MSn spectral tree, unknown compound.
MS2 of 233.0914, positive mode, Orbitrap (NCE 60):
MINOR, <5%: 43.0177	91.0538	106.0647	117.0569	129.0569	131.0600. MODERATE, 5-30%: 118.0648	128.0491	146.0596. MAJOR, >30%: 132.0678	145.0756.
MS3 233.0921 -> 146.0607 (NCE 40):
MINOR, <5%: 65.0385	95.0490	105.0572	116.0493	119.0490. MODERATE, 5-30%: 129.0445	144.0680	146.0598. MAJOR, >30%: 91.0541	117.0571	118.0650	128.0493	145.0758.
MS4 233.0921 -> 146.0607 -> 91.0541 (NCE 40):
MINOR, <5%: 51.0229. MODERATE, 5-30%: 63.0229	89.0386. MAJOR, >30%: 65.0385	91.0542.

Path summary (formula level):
C12H13N2O3+ -(C3H5NO2)-> C9H8NO+ -(C2HNO)-> C7H7+
ADDUCT: [M+H]+
FORMULA: C12H12N2O3
SMILES: CC(=O)Nc1cccc2c1ccn2CC(=O)O
